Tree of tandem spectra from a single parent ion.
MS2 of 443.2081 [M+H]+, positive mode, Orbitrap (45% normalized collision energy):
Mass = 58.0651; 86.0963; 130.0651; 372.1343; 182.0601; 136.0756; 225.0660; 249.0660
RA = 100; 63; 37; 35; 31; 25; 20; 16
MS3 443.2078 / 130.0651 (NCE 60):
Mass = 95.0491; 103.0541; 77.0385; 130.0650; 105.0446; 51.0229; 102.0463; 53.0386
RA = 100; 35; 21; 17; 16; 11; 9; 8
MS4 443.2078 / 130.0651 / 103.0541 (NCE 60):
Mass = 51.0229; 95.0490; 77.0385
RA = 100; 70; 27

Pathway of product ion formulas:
C26H27N4O3+, minus C17H19N3O3 gives C9H8N+, minus CHN gives C8H7+
1. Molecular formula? C26H26N4O3
2. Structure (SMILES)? COc1ccc2c(c1)c(C1=C(c3c[nH]c4ccccc34)C(=O)NC1=O)cn2CCCN(C)C
